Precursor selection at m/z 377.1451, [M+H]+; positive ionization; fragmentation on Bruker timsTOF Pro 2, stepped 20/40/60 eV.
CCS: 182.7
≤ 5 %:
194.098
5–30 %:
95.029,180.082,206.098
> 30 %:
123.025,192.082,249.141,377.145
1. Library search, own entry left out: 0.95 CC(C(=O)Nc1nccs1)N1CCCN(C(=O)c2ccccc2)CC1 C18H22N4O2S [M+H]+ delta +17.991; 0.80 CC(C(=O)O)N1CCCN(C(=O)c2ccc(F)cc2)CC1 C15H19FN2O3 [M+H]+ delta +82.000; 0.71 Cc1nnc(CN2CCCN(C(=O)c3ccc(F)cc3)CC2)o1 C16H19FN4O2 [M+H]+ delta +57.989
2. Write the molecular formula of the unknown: C18H21FN4O2S
3. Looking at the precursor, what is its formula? C18H22FN4O2S+
4. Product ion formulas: 249.141 C14H18FN2O+; 192.082 C11H11FNO+; 123.025 C7H4FO+
5. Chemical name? 2-[4-(4-fluorobenzoyl)-1,4-diazepan-1-yl]-N-(1,3-thiazol-2-yl)propanamide
6. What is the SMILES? CC(C(=O)Nc1nccs1)N1CCCN(C(=O)c2ccc(F)cc2)CC1
